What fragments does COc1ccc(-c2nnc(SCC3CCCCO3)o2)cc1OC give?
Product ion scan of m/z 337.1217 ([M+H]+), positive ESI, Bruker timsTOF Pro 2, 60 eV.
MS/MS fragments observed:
77.0388:791[C6H5+] 79.0545:847[C6H7+] 81.0699:575[C6H9+] 92.0492:530 120.0447:499 148.0397:999 163.0641:682 165.0554:471
